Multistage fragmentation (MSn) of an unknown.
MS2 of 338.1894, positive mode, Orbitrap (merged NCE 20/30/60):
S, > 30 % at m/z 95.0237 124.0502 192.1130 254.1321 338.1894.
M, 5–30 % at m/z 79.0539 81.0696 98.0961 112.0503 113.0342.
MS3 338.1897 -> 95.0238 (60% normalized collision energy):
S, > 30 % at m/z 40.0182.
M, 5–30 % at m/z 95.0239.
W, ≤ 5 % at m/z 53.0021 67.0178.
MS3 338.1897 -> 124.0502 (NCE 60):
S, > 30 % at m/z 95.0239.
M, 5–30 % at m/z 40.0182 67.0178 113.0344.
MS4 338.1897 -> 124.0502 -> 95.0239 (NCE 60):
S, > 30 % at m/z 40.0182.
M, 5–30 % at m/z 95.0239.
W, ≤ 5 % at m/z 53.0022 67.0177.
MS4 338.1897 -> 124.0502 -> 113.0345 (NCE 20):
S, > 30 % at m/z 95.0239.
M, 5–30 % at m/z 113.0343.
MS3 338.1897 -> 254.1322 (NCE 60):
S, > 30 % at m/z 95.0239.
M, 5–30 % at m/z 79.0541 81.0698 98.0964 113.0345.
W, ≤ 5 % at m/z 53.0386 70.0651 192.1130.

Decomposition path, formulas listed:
C17H28N3O2S+ -(C13H25NOS)-> C4H3N2O+
C17H28N3O2S+ -(C12H22OS)-> C5H6N3O+ -(CH3N)-> C4H3N2O+
C17H28N3O2S+ -(C5H8O)-> C12H20N3OS+
Adduct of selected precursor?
[M+H]+
Which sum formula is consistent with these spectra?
C17H27N3O2S
2D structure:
CCSC1CCCCN(C(=O)c2ccn(C3CCOCC3)n2)C1
